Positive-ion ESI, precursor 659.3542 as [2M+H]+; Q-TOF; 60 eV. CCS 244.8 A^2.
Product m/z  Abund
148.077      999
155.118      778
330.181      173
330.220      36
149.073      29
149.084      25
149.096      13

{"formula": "C18H23N3O3", "fragments": "330.181 C18H24N3O3+; 155.118 C8H15N2O+; 148.077 C9H10NO+", "smiles": "C12(CCNC1=O)CCN(C(=O)C1NCCOc3ccccc31)CC2"}
